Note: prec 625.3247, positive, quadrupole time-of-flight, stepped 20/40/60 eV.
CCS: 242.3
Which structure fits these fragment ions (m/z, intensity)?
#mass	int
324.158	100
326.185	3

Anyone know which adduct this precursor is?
[2M+Na]+
Which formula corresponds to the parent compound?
C18H23NO3
